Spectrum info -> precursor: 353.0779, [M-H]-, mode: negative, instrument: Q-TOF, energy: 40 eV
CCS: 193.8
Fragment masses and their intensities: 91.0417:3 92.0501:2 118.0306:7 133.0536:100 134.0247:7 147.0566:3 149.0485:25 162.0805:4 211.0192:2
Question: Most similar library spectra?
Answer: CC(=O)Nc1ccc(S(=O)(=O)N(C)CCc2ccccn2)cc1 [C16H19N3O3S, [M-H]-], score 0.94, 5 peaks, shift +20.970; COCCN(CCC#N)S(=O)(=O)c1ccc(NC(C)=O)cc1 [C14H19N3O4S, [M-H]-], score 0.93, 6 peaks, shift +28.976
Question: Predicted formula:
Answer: C16H16F2N2O3S
Question: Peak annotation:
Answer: 133.0536 C8H7NO-
Question: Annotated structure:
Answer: S(=O)(=O)(c1ccc(NC(C)=O)cc1)N(C)Cc1ccc(F)c(F)c1
